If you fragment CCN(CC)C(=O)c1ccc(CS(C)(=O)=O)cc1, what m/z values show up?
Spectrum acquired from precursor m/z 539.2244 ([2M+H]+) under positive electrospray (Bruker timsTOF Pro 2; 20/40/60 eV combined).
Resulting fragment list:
```text
m/z 270.1171 I 100 (C13H20NO3S+)
m/z 191.1312 I 32 (C12H17NO+)
m/z 118.0417 I 8 (C8H6O+)
m/z 190.1232 I 5 (C12H16NO+)
m/z 197.0275 I 3 (C9H9O3S+)
```
Ion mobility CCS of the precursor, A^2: 216.4
